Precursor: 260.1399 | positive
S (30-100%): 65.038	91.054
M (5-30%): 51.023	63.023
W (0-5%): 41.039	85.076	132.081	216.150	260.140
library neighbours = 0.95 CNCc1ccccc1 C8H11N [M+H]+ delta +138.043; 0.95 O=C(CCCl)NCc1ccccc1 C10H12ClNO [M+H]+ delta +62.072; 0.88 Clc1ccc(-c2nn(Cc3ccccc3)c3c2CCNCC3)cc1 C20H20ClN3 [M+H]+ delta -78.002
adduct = [M+H]+
neutral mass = 259.1321
formula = C14H17N3O2
fragments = 91.054 C7H7+; 65.038 C5H5+; 51.023 C4H3+
diagnostic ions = 91.054 = benzyl/tropylium
groups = secondary amine; nitrile; carbamate; benzene ring; piperazine
smiles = N#CCC1CNCCN1C(=O)OCc1ccccc1
instrument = Orbitrap ID-X, MSn scans merged into one pseudo-MS2
collision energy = NCE 15/20/40/60 merged
